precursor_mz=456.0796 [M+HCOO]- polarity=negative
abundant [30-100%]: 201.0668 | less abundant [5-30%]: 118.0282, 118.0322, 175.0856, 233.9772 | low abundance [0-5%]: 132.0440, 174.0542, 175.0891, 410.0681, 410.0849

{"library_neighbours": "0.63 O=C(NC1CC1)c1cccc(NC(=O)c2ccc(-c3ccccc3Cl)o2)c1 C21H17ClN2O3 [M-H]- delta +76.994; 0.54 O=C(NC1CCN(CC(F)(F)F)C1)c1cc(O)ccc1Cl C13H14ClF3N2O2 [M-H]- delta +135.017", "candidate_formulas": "C14H18FNO12 (+0.2 ppm), C21H18ClN3O2S (+1.4 ppm), C14H17F3N3O6P (+1.7 ppm), C11H24ClFN3O6PS (+4.4 ppm), C19H19F2NO3S2 (+9.6 ppm); 217 CHNOPSFCl formulas within 10 ppm", "formula": "C21H18ClN3O2S", "fragments": "233.9772 C11H5ClNOS-, 201.0668 C11H9N2O2-, 118.0282 C7H4NO-", "smiles": "O=C(Cc1csc(-c2ccccc2Cl)n1)Nc1cccc(C(=O)NC2CC2)c1", "name": "3-{2-[2-(2-chlorophenyl)-1,3-thiazol-4-yl]acetamido}-N-cyclopropylbenzamide", "instrument": "Bruker timsTOF Pro 2", "collision_energy": "40 eV", "ccs": "215.1"}
